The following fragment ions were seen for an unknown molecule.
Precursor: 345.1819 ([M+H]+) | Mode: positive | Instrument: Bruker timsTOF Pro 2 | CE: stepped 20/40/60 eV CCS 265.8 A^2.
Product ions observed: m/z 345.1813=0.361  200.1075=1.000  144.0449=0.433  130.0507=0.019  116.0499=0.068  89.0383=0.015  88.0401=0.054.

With [M+H]+ as the ion type, we get M = 345.1819 - 1.0073 = 344.1746.
Considering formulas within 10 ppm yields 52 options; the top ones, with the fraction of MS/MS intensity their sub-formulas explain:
C20H20N6 -0.9 ppm, 95%
C19H24N2O4 +3.0 ppm, 100%
C17H21FN6O -4.3 ppm, 99%
C19H25ClN4 -6.2 ppm, 95%
Parsimony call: C19H24N2O4 (+3.0 ppm, RDBE 9) beats C17H21FN6O, which covers the fragments equally but needs more heteroatom kinds.
Product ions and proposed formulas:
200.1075 C13H14NO+, loss of C6H11NO3
144.0449 C9H6NO+, loss of C10H19NO3
116.0499 C8H6N+, loss of C11H19NO4
88.0401 C3H6NO2+, loss of C16H19NO2
Substructure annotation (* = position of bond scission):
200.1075 *C(=O)c1cn(CC(C)C)c2ccccc12
144.0449 *C(=O)c1cn(*)c2ccccc12
116.0499 *c1cn(*)c2ccccc12
Compound: CC(C)Cn1cc(C(=O)N2CCOC(CC(=O)O)C2)c2ccccc21; Formula: C19H24N2O4
